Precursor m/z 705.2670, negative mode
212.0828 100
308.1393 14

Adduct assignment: [2M-H]-
Formula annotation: C19H19N3O4
Tentative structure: O=C(Nc1ccc(NC(=O)C2(C(=O)O)CCCC2)cn1)c1ccccc1
Which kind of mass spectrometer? Bruker timsTOF Pro 2
Which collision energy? 40 eV
CCS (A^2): 273.0
